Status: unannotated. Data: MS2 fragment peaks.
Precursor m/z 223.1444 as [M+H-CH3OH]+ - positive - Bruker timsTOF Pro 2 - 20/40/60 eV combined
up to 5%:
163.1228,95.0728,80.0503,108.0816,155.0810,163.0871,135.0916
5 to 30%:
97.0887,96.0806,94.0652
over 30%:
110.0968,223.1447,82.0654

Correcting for [M+H-CH3OH]+, the parent compound comes out at 223.1444 + 31.0189 = 254.1633 Da.
Against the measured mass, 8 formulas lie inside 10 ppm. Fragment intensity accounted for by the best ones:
C13H22N2O3 +1.2 ppm, 100%
C10H23FN2O4 -3.3 ppm, 14%
C8H23ClN6O +4.5 ppm, 13%
C7H23N6O2P +5.2 ppm, 41%
C7H23N6O2P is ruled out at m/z 110.0968, a fragment that C13H22N2O3 explains as C7H12N+.
Highest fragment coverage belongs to C13H22N2O3, which deviates by +1.2 ppm and has RDBE 4.
Breaking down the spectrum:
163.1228 C10H15N2+, loss of C2H4O2
110.0968 C7H12N+, loss of C5H7NO2
97.0887 C6H11N+, loss of C6H8NO2
96.0806 C6H10N+, loss of C6H9NO2
95.0728 C6H9N+, loss of C6H10NO2
94.0652 C6H8N+, loss of C6H11NO2
82.0654 C5H8N+, loss of C7H11NO2
Putative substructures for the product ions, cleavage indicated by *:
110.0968 *CN1CCCC(*)(C)C1
97.0887 *N1CCCC(*)(C)C1
96.0806 *N1CCCC(*)(C)C1
95.0728 *N1CCCC(*)(C)C1
Compound: COCc1cc(CN2CCCC(C)(OC)C2)no1; Formula: C13H22N2O3
